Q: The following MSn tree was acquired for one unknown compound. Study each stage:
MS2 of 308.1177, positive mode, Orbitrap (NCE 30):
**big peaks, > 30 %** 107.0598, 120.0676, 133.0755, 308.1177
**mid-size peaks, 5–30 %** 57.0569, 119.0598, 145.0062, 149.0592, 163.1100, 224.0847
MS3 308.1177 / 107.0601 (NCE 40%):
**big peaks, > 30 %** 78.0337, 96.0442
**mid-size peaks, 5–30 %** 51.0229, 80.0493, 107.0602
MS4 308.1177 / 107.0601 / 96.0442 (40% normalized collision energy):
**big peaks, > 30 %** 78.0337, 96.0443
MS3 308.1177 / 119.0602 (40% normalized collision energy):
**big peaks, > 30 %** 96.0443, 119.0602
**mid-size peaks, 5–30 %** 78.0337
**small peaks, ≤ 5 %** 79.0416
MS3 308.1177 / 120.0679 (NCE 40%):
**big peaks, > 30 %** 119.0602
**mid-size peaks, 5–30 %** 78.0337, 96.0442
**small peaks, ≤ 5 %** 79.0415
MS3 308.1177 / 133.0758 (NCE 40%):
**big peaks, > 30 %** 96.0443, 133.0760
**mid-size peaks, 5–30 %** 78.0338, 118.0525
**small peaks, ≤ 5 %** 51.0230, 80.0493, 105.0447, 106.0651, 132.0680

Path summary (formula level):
C13H18N5O2S+, minus C7H11N3O2S gives C6H7N2+
C13H18N5O2S+, minus C6H11N3O2S gives C7H7N2+
C13H18N5O2S+, minus C6H10N3O2S gives C7H8N2+
C13H18N5O2S+, minus C5H9N3O2S gives C8H9N2+
Adduct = [M+H]+
Formula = C13H17N5O2S
Smiles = CN(C1CN(c2ccccn2)C1)S(=O)(=O)c1cnn(C)c1
